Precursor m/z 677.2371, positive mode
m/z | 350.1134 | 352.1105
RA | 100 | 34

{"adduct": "[2M+Na]+", "formula": "C16H22ClNO4", "instrument": "Bruker timsTOF Pro 2", "collision_energy": "40 eV", "ccs": "263.9"}
